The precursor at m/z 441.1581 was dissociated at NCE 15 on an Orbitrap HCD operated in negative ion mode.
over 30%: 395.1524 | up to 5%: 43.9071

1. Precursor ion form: [M+HCOO]-
2. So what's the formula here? C21H21FN4O3
3. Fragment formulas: 395.1524 C21H20FN4O3-
4. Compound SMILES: O=C(Nc1cccc(F)c1)C1CCN(C(=O)Cn2c(=O)[nH]c3ccccc32)CC1
